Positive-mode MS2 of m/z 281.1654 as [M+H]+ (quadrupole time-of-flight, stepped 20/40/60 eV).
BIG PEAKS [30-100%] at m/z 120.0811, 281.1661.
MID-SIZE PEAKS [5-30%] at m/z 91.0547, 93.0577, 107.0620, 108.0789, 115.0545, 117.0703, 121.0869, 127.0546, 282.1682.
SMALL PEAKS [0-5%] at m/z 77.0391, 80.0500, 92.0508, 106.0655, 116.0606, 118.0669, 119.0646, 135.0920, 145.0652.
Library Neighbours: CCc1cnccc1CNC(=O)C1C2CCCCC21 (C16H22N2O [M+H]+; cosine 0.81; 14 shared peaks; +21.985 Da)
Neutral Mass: 280.1576
Candidate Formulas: C18H20N2O (+2.0 ppm), C12H22F2N2O3 (-6.2 ppm), C13H20F4N2 (+6.6 ppm), C11H17FN8 (+7.5 ppm); 14 CHNOPSFCl formulas within 10 ppm
Formula: C18H20N2O
Smiles: CCc1cnccc1CNC(=O)C1CC1c1ccccc1
